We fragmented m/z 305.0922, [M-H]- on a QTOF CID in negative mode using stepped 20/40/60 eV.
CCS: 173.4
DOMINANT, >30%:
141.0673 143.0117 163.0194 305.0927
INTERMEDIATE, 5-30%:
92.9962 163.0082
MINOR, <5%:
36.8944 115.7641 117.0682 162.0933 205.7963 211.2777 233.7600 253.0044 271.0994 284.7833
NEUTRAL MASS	306.0991
PRECURSOR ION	C13H13F4N2O2-
FRAGMENTS	143.0117 C7H2F3-; 141.0673 C6H9N2O2-
FORMULA	C13H14F4N2O2
RDBE	6
GROUPS	amide, benzene ring, trifluoromethyl, aryl fluoride
SMILES	CC(C)(CNC(=O)c1cc(C(F)(F)F)ccc1F)C(N)=O
